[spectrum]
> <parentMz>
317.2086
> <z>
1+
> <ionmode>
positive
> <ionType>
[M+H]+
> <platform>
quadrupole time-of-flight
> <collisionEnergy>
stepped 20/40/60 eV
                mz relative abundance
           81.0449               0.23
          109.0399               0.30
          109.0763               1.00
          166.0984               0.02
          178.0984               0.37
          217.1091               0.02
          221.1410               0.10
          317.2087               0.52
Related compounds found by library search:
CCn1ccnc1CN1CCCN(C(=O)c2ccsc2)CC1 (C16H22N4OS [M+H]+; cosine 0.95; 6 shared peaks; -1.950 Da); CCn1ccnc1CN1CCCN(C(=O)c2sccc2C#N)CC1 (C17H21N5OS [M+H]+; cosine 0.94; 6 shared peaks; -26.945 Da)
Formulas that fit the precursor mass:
C18H27F3O (-0.2 ppm), C16H24N6O (+0.5 ppm), C14H29N4O2P (-4.7 ppm), C15H28N2O5 (+4.7 ppm), C15H29ClN4O (-5.3 ppm); 16 CHNOPSFCl formulas within 10 ppm
Deduce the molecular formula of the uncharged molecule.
C16H24N6O
Composition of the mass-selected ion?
C16H25N6O+
What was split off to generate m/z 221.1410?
C5H8N2
Propose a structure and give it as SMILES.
CCn1ccnc1CN1CCCN(C(=O)c2ccnn2C)CC1
